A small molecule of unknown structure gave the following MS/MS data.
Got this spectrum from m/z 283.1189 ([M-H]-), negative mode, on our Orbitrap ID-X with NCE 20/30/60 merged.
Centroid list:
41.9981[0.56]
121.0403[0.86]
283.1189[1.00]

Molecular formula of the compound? C15H16N4O2
Proposed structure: CC(CNC(=O)c1cccnc1)NC(=O)c1cccnc1
Any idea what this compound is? Nicaraven
